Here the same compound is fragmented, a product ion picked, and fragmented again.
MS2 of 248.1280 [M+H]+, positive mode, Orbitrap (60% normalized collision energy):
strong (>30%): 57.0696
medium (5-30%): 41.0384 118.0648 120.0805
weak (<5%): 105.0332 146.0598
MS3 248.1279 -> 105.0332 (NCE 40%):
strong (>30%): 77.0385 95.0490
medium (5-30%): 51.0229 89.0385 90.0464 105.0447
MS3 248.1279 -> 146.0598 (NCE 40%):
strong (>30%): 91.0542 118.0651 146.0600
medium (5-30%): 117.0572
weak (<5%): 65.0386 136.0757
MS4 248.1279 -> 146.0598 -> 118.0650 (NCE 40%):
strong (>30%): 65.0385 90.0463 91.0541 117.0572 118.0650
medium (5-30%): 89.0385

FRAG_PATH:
C14H18NO3+ -(C7H13NO2)-> C7H5O+
C14H18NO3+ -(C5H10O2)-> C9H8NO+ -(CO)-> C8H8N+
Give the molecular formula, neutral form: C14H17NO3
Top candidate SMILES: c1(C(=O)O)ccc2c(c1)CCN2C(=O)C(C)(C)C
Name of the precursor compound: 1-(2,2-dimethylpropanoyl)-2,3-dihydro-1H-indole-5-carboxylic acid
